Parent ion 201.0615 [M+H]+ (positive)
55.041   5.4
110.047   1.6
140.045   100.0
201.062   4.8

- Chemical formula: C6H8N4O4
- Precursor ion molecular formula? C6H9N4O4+
- Please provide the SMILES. n1(C)c([N+](=O)[O-])cnc1COC(N)=O
- Compound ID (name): ronidazole
- Instrument: Orbitrap ID-X
- Energy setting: NCE 15
